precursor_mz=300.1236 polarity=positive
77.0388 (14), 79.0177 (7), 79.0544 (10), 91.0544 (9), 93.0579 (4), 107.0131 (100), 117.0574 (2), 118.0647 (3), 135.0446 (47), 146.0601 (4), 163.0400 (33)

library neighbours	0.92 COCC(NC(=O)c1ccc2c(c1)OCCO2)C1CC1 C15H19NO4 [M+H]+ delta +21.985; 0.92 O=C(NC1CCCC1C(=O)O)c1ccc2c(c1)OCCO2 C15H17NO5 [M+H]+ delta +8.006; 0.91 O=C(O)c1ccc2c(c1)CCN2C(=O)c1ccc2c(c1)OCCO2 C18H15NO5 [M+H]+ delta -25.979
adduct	[M+H]+
candidate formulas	C17H17NO4 (+1.9 ppm), C10H14F5N5 (-2.0 ppm), C12H17F4NO3 (+6.2 ppm), C7H19Cl2N9 (+7.6 ppm); 33 CHNOPSFCl formulas within 10 ppm
formula	C17H17NO4
smiles	CCc1cc(O)ccc1NC(=O)c1ccc2c(c1)OCCO2
name	N-(2-ethyl-4-hydroxyphenyl)-2,3-dihydro-1,4-benzodioxine-6-carboxamide
instrument	Bruker timsTOF Pro 2
collision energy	60 eV
ccs	171.5
